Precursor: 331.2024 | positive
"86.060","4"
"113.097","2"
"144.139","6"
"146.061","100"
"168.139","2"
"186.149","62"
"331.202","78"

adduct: [M+H]+
candidate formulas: C14H29F3N2OS (-0.4 ppm), C10H28FN6O3P (+2.0 ppm), C19H26N2O3 (+2.4 ppm), C9H27FN8O2S (-3.2 ppm), C16H30N2O3S (-7.8 ppm); 26 CHNOPSFCl formulas within 10 ppm
formula: C19H26N2O3
smiles: CN(CCC1CCOCC1)C(=O)CC1CC(=O)Nc2ccccc21
name: N-methyl-N-[2-(oxan-4-yl)ethyl]-2-(2-oxo-1,2,3,4-tetrahydroquinolin-4-yl)acetamide
instrument: Bruker timsTOF Pro 2
collision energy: 20 eV
ccs: 173.0
